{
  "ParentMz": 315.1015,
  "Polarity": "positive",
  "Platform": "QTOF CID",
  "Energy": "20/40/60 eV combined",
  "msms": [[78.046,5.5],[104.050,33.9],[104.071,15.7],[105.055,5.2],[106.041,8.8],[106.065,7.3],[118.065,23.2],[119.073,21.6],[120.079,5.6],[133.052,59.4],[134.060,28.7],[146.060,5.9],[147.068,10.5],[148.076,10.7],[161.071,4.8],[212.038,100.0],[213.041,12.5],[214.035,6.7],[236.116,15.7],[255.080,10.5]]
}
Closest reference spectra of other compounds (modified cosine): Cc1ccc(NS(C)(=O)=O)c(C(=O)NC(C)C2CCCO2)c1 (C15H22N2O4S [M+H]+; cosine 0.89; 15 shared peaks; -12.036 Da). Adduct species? [M+H]+. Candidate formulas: C13H16ClFN4O2 (-1.1 ppm), C13H18N2O5S (+1.8 ppm), C9H17F2N4O4P (-4.2 ppm), C14H19O6P (+7.3 ppm), C9H12ClFN10 (+7.4 ppm); 62 CHNOPSFCl formulas within 10 ppm. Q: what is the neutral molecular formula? C13H18N2O5S. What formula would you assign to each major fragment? 212.038 C9H10NO3S+, 133.052 C8H7NO+, 104.050 C7H6N+. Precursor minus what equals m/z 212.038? C4H9NO2. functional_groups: ester; amide; methoxy; aniline nitrogen; sulfonamide; benzene ring. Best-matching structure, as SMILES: COC(=O)C(C)NC(=O)c1cc(C)ccc1NS(C)(=O)=O. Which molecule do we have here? methyl (2S)-2-[(2-methanesulfonamido-5-methylphenyl)formamido]propanoate.
